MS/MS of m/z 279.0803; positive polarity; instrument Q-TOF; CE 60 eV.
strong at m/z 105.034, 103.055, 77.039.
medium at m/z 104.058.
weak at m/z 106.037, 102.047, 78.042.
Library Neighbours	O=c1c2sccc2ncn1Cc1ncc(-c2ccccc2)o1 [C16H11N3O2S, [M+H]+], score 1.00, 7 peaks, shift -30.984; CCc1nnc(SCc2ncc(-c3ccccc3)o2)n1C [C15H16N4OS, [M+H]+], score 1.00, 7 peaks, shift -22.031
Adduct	[M+H]+
Formula	C13H14N2O3S
Precursor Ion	C13H15N2O3S+
Fragments	77.039 C6H5+
Groups	sulfonamide, benzene ring
Smiles	c1cccc(-c2cnc(CN3CCCS3(=O)=O)o2)c1
Name	2-[(5-phenyl-1,3-oxazol-2-yl)methyl]-1lambda6,2-thiazolidine-1,1-dione
